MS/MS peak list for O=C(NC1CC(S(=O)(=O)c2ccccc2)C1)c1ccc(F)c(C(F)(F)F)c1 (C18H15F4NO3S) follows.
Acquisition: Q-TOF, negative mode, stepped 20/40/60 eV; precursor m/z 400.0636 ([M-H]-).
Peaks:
high [>30%]: 141.0019 [C6H5O2S-]
mid [5-30%]: 77.0405 400.0650 [C18H14F4NO3S-]
low [<5%]: 63.9635 [O2S-] 93.0351
CCS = 191.0
